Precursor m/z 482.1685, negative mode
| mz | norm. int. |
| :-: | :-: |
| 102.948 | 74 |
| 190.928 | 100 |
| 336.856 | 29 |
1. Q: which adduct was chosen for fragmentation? [M+Cl]-
2. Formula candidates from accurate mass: C21H24F3N7O (-0.8 ppm), C18H33F3NO6P (-1.5 ppm), C18H31ClFN7OS (+1.7 ppm), C19H39Cl2NO4S (+3.2 ppm), C21H35FNO4PS (-3.9 ppm); 74 CHNOPSFCl formulas within 5 ppm
3. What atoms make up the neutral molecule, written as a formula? C21H24F3N7O
4. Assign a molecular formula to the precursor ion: C21H24ClF3N7O-
5. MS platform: Orbitrap ID-X
6. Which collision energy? stepped or merged NCE 15/20/60
